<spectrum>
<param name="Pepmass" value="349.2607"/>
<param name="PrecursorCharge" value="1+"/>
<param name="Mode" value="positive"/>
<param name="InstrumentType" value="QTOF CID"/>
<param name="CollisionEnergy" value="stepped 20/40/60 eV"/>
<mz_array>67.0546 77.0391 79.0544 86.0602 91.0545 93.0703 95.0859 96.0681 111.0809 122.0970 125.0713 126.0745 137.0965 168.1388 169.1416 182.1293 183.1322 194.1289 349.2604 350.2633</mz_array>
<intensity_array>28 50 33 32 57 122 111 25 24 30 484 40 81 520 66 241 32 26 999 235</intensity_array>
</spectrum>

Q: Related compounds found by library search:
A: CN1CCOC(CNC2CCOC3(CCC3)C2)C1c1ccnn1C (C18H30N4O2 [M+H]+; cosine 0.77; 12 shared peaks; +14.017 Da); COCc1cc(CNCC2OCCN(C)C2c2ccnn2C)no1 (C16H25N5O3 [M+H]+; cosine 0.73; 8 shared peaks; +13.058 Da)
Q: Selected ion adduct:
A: [M+H]+
Q: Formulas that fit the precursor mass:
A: C16H33FN4O3 (-0.7 ppm), C19H32N4O2 (+2.6 ppm), C14H33ClN8 (+5.0 ppm), C16H36N4O2S (-7.1 ppm), C14H30F2N8 (-7.8 ppm); 13 CHNOPSFCl formulas within 10 ppm
Q: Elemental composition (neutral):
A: C19H32N4O2
Q: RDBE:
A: 6
Q: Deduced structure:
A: CN1CCOC(CNC2CCCC23CCOCC3)C1c1ccnn1C
